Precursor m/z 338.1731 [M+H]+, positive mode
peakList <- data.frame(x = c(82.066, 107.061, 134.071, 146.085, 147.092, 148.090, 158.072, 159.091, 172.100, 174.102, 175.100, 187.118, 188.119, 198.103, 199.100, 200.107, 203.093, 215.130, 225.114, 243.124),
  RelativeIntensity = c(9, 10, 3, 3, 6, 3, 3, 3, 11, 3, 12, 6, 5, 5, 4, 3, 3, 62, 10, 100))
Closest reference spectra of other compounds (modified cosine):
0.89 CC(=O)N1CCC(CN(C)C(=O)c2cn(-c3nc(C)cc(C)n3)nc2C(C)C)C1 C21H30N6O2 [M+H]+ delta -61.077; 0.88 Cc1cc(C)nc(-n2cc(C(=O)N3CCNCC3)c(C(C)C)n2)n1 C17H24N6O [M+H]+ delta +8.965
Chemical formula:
C17H19N7O
Peak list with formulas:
243.124 C13H15N4O+; 225.114 C13H13N4+; 215.130 C12H15N4+; 198.103 C12H12N3+; 175.100 C9H11N4+; 158.072 C9H8N3+; 107.061 C6H7N2+
Neutral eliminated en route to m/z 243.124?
C4H5N3
Translate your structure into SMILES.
Cc1cc(C)nc(-n2cc(C(=O)Nc3ccnnc3)c(C(C)C)n2)n1
Instrument:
Bruker timsTOF Pro 2
Collision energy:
40 eV
Collision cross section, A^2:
194.2
